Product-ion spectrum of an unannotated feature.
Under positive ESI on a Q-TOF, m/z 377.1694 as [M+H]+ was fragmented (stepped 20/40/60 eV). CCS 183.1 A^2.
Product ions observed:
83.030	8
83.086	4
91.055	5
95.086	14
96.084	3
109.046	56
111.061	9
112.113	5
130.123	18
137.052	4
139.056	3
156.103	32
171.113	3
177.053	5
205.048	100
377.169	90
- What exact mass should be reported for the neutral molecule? 376.1610
- Formula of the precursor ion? C17H24F3N2O4+
- Which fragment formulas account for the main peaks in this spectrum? 205.048 C9H8F3O2+; 156.103 C8H14NO2+; 130.123 C7H16NO+
- Assign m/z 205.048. C9H8F3O2+
- To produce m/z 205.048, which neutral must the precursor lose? C8H16N2O2
- Identify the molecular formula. C17H23F3N2O4
- From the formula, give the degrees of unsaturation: 6
- Which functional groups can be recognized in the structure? alcohol; methoxy; urea; benzene ring; pyrrolidine; trifluoromethyl
- Any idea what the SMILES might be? COc1cccc(OC(F)(F)F)c1CNC(=O)N1CC(C)C(C)(CO)C1
